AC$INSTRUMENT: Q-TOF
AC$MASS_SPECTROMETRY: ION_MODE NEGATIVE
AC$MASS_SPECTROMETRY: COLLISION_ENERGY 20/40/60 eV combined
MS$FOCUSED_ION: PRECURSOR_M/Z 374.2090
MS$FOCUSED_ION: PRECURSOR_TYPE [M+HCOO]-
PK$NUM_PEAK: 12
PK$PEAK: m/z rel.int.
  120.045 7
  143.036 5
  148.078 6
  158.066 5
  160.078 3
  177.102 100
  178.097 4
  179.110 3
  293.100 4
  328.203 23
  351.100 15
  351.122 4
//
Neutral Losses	CH2O2 (formic acid from the adduct) to 328.203
Formula	C19H27N3O2
Smiles	O=C(NCC1(C2CC2)CCC1)N1CCN(c2cccc(O)c2)CC1
